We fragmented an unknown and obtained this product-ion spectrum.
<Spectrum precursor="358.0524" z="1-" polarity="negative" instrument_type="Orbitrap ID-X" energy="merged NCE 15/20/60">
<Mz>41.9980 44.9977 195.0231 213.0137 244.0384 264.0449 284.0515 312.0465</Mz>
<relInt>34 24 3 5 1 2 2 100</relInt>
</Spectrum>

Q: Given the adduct [M+HCOO]-, what is the neutral mass? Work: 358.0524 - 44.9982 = 313.0542 Da.
Mass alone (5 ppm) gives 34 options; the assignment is C12H9F6NO2, error +1.4 ppm, RDBE 6.
Formulas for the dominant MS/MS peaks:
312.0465 C12H8F6NO2-, loss of formic acid from the adduct (CH2O2)
213.0137 C8H3F6-, loss of C5H7NO4
44.9977 CHO2-, loss of C12H9F6NO2
41.9980 CNO-, loss of C12H10F6O3; cyanate
It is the C12H9F6NO2 compound drawn as CC1NC(=O)OC1c1cc(C(F)(F)F)cc(C(F)(F)F)c1.
